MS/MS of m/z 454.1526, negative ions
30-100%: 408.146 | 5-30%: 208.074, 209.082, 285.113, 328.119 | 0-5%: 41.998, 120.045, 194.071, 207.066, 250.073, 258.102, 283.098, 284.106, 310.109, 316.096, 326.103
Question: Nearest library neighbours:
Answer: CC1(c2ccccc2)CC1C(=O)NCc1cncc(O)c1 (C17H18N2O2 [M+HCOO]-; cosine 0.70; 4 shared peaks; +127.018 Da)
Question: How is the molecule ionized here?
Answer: [M+HCOO]-
Question: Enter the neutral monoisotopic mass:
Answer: 409.1539
Question: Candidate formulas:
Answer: C24H19N5O2 (+1.3 ppm), C16H20F5N5O2 (+1.7 ppm), C10H22F3N7O7 (+2.7 ppm); 69 CHNOPSFCl formulas within 5 ppm
Question: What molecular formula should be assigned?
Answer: C24H19N5O2
Question: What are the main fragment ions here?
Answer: 408.146 C24H18N5O2-; 328.119 C19H14N5O-; 41.998 CNO-
Question: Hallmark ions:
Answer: 41.998 = cyanate
Question: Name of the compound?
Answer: N-[(FURAN-2-YL)METHYL]-3-({2-PHENYLIMIDAZO[1,2-A]PYRAZIN-3-YL}AMINO)BENZAMIDE
Question: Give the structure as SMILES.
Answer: O=C(NCc1ccco1)c1cccc(Nc2c(-c3ccccc3)nc3cnccn23)c1
Question: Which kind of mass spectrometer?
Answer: Orbitrap ID-X
Question: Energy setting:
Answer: stepped or merged NCE 15/20/60
